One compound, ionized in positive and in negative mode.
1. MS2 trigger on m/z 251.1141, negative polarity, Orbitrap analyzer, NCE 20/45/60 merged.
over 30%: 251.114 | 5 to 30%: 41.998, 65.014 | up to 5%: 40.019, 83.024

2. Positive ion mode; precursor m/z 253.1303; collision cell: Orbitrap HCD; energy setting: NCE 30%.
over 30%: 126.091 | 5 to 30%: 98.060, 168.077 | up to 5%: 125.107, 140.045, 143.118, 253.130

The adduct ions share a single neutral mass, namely 252.1214 from 251.1141 as [M-H]-; 252.1230 from 253.1303 as [M+H]+.
- what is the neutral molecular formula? C11H16N4O3
- Main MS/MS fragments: from the [M-H]- precursor, 83.024 C3H3N2O-; 41.998 CNO-; 40.019 C2H2N-
- Give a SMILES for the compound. O=C1CC(C(=O)NCCCN2CCCC2=O)=NN1
